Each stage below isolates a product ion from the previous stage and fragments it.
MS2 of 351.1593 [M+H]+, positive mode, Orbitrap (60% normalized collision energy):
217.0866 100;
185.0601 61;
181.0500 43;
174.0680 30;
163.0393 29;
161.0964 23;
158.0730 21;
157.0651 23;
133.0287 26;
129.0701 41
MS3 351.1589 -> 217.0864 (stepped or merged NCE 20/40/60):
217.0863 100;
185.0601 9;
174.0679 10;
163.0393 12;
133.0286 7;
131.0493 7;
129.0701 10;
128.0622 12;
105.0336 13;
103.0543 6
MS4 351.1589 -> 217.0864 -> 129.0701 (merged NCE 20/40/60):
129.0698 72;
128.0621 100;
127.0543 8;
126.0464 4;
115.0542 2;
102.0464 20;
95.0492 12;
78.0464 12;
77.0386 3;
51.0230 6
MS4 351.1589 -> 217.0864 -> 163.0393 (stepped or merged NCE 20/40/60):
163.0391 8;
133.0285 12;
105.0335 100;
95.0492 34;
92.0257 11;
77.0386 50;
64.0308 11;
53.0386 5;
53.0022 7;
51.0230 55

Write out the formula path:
C22H23O4+ -(C9H10O)-> C13H13O3+ -(C3H4O3)-> C10H9+
C22H23O4+ -(C9H10O)-> C13H13O3+ -(C4H6)-> C9H7O3+
Elemental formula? C22H22O4
Enter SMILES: COc1ccc(C=CC(=O)c2ccc(OC)c3c2OC(C)(C)C=C3)cc1
Name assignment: Millepachine
